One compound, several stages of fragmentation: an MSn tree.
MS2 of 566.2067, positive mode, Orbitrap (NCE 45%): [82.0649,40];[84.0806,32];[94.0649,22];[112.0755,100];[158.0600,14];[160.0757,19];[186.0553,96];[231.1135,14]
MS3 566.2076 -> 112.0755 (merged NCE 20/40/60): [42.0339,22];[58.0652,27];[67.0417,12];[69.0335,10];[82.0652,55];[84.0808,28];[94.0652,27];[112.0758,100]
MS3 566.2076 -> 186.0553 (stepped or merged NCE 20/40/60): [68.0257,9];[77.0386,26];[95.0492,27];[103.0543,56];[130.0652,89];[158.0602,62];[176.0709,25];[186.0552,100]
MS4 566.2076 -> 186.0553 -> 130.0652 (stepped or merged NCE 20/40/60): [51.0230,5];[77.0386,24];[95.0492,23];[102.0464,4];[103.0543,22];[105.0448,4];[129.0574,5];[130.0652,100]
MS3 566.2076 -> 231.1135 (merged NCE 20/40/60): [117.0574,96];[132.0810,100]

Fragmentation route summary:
C31H29ClN7O2+ -(C25H19ClN6O)-> C6H10NO+
C31H29ClN7O2+ -(C20H21ClN6)-> C11H8NO2+ -(C2O2)-> C9H8N+
C31H29ClN7O2+ -(C18H14ClN5)-> C13H15N2O2+
Question: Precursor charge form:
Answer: [M+H]+
Question: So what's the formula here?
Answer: C31H28ClN7O2
Question: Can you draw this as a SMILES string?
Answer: CN(C)CC=CC(=O)Nc1cccc(C(=O)Nc2cccc(Nc3ncc(Cl)c(-c4c[nH]c5ccccc45)n3)c2)c1
Question: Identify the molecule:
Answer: THZ2
